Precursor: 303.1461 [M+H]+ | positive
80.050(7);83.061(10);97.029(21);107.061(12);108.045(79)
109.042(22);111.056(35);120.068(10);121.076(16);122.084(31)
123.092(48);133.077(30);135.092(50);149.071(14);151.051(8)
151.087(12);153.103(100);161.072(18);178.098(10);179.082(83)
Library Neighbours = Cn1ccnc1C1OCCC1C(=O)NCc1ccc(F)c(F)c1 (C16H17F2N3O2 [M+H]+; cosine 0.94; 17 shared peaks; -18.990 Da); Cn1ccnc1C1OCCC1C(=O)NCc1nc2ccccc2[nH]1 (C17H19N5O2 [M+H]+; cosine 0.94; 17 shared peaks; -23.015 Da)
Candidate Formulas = C8H24ClN6O2P (+0.4 ppm), C14H26Cl2F2 (+2.8 ppm), C15H18N4O3 (+3.1 ppm), C13H20F2N4S (+3.8 ppm); 32 CHNOPSFCl formulas within 10 ppm
Formula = C15H18N4O3
Precursor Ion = C15H19N4O3+
Smiles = c1(CNC(=O)C2CCOC2c2nccn2C)ncccc1O
Instrument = Bruker timsTOF Pro 2
Collision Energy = 40 eV
Ccs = 171.1
